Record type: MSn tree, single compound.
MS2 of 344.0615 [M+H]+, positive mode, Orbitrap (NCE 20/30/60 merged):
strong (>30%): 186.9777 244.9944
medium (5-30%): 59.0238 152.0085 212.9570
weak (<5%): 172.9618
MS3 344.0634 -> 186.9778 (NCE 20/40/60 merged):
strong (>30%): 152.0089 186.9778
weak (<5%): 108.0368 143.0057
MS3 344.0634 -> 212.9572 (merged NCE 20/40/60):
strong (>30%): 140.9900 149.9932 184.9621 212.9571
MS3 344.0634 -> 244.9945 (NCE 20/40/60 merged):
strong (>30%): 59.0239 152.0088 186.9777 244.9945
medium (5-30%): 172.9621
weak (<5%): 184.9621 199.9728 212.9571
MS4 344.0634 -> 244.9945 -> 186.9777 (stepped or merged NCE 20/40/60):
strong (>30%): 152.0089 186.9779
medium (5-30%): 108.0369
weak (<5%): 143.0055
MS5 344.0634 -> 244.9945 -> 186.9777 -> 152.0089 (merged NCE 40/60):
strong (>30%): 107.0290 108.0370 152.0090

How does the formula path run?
C14H16ClFN3O2S+ -(C6H11N3O2)-> C8H5ClFS+
C14H16ClFN3O2S+ -(C5H13N3O)-> C9H3ClFOS+
C14H16ClFN3O2S+ -(C5H9NO)-> C9H7ClFN2OS+ -(CH2N2O)-> C8H5ClFS+ -(Cl)-> C8H5FS+
Elemental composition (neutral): C14H15ClFN3O2S. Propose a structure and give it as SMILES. CCCCNC(=O)NNC(=O)c1sc2cc(F)ccc2c1Cl.
